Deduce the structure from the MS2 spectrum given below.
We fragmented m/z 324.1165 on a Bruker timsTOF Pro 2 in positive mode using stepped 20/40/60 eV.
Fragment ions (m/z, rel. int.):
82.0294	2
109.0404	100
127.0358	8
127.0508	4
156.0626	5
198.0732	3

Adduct [M+H]+ -> M = 324.1165 - 1.0073 = 323.1092 Da
Only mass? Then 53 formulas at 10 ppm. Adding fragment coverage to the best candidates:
C12H16F3N3O4 -0.2 ppm, 100%
C10H13N9O4 +0.5 ppm, 100%
C8H15F2N9OS +1.2 ppm, 100%
C10H21N5O3S2 +2.0 ppm, 100%
C15H15F2N3O3 +3.3 ppm, 100%
Coverage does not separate C15H15F2N3O3 from C10H13N9O4; the formula is C15H15F2N3O3 (+3.3 ppm, RDBE 9).
What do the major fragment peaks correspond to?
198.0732 C10H10F2NO+, loss of C5H6N2O2
156.0626 C8H8F2N+, loss of C7H8N2O3
127.0358 C7H5F2+, loss of C8H11N3O3
Assign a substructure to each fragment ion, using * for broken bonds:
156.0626 *CN(*)Cc1cccc(F)c1F
127.0358 *Cc1cccc(F)c1F
Structure: Cn1cc(C(=O)N(CCC(=O)O)Cc2cccc(F)c2F)cn1 (C15H15F2N3O3).
